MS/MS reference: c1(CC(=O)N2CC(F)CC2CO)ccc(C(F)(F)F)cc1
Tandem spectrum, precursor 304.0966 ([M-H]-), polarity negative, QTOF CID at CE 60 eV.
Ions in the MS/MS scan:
intense [over 30%]: 137.021, 145.009, 165.016, 185.022 | moderate [5 to 30%]: 97.009, 117.014, 145.027, 157.027 | faint [up to 5%]: 83.050, 139.035, 159.042
Ion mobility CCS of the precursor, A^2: 165.9
